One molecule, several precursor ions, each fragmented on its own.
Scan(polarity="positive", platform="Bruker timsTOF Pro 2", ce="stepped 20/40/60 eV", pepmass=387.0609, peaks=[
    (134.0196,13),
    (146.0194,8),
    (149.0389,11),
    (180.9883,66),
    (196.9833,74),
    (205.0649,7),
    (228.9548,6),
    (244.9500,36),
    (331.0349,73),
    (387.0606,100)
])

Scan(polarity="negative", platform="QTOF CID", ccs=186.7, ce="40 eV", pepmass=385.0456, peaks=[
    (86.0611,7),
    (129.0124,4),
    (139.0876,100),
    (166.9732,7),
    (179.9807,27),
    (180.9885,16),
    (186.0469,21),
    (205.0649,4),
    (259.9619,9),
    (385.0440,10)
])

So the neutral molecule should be 386.0536 from 387.0609 as [M+H]+, 386.0529 from 385.0456 as [M-H]-.
From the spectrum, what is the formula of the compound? C16H19ClN2O3S2. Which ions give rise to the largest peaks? from the [M-H]- precursor, 259.9619 C9H7ClNO2S2-, 186.0469 C7H10N2O2S-, 180.9885 C9H6ClS-, 166.9732 C8H4ClS-, 139.0876 C7H11N2O-. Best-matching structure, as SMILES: CCC(=O)N1CCC(NS(=O)(=O)c2c(C)sc3ccc(Cl)cc23)C1.
